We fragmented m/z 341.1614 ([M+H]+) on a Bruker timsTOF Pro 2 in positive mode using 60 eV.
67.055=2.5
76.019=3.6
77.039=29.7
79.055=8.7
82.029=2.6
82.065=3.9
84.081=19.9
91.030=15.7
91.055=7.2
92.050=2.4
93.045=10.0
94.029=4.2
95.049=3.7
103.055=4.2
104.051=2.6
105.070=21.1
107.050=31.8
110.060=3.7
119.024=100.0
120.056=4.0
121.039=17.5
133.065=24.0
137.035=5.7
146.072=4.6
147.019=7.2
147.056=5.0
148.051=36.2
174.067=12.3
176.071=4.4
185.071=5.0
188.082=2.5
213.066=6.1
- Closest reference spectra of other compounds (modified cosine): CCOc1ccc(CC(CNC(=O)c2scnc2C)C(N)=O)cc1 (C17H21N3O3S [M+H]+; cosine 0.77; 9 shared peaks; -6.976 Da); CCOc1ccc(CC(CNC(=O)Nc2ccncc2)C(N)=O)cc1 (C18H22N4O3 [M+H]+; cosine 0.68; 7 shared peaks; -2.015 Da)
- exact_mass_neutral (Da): 340.1535
- Which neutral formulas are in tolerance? C18H20N4O3 (+1.7 ppm), C10H25ClN8OS (-5.7 ppm), C11H25FN6OS2 (+7.6 ppm); 49 CHNOPSFCl formulas within 10 ppm
- So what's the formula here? C18H20N4O3
- Give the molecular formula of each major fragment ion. 148.051 C7H6N3O+; 133.065 C9H9O+; 119.024 C6H3N2O+; 107.050 C7H7O+; 77.039 C6H5+
- Identified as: 5-[(4-phenoxypiperidine-1-carbonyl)amino]pyridine-2-carboxamide
- Any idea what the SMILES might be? NC(=O)c1ccc(NC(=O)N2CCC(Oc3ccccc3)CC2)cn1
